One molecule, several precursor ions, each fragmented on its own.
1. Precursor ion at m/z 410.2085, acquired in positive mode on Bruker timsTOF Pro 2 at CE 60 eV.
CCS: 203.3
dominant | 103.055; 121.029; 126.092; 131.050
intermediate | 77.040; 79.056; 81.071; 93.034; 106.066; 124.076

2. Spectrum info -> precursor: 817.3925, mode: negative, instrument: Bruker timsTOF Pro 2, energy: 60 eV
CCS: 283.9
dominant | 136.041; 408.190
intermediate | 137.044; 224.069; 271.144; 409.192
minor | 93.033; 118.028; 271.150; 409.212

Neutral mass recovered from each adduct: 409.2012 from 410.2085 as [M+H]+; 409.1999 from 817.3925 as [2M-H]-.
formula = C23H27N3O4
fragments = from the [M+H]+ precursor, 131.050 C9H7O+; 126.092 C7H12NO+; 121.029 C7H5O2+; 106.066 C7H8N+; 103.055 C8H7+
smiles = NC(=O)CC1CCCN(C(=O)CC(NC(=O)c2ccc(O)cc2)c2ccccc2)C1
